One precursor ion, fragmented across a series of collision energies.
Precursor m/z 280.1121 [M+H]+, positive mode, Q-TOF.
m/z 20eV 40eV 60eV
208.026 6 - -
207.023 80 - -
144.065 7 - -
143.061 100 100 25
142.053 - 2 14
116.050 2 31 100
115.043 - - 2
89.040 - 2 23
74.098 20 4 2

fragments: 207.023 C9H7N2O2S+, 143.061 C9H7N2+, 142.053 C9H6N2+, 74.098 C4H12N+
formula: C13H17N3O2S
smiles: CCN(CC)S(=O)(=O)Nc1cccc2cccnc12
